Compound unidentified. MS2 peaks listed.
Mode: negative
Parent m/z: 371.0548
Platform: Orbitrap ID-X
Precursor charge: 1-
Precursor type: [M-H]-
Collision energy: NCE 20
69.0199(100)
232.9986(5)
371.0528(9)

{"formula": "C13H11F3N6O2S", "smiles": "O=C(CCCn1cnnn1)Nc1nc2ccc(OC(F)(F)F)cc2s1"}
